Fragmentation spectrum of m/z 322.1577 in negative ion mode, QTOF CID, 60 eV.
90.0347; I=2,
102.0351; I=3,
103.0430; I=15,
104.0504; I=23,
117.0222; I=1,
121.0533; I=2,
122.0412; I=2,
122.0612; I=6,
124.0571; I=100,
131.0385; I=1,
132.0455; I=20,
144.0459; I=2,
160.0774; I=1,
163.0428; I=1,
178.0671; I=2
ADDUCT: [M-H]-
CANDIDATE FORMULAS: C16H22FN3O3 (+1.4 ppm), C13H23F2N3O4 (-2.1 ppm), C11H23ClFN7O (+4.1 ppm), C12H18FN9O (+9.7 ppm); 28 CHNOPSFCl formulas within 10 ppm
FORMULA: C16H22FN3O3
FRAGMENTS: 132.0455 C8H6NO-; 124.0571 C7H7FN-; 104.0504 C7H6N-
SMILES: Cc1ccc(NC(=O)C(C)N2CCCC(O)(C(N)=O)C2)c(F)c1
